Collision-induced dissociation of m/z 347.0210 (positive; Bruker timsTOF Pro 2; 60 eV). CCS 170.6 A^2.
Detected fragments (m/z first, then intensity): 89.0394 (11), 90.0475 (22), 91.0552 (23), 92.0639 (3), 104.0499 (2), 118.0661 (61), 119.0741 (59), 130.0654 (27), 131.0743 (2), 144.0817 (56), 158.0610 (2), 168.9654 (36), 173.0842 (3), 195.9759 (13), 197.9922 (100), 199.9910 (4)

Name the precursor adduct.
[M+H]+
Molecule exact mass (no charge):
346.0128
What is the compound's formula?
C13H13BrF2N2O2
Formula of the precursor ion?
C13H14BrF2N2O2+
Which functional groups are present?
amide, lactam, benzene ring, aryl bromide
Deduced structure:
Cc1cc(N2CCC(NC(=O)C(F)F)C2=O)ccc1Br
